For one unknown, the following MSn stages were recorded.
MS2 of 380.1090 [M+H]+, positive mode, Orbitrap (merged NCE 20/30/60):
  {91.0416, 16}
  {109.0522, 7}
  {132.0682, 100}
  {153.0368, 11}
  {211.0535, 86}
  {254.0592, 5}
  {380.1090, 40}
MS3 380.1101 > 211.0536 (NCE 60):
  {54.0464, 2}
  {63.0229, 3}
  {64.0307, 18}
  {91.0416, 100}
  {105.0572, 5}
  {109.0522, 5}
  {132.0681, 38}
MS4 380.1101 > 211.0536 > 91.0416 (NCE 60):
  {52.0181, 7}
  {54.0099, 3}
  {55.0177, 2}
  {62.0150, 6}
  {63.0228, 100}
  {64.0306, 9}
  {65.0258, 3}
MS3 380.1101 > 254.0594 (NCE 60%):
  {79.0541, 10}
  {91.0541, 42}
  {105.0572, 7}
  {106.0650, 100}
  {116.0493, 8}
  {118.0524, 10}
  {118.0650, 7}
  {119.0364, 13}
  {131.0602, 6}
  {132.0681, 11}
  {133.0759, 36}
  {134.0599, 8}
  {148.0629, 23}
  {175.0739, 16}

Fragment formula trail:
C17H22N3O3S2+ -(C8H11NOS)-> C9H11N2O2S+ -(C3H6NO2S)-> C6H5N+
C17H22N3O3S2+ -(C7H10S)-> C10H12N3O3S+
FORMULA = C17H21N3O3S2
SMILES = O=C(NN=C(C)c1ccc(NS(C)(=O)=O)cc1)c1csc(CCC)c1
NAME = N-(4-{N-[(5-propyl-3-thienyl)carbonyl]ethanehydrazonoyl}phenyl)methanesulfonamide
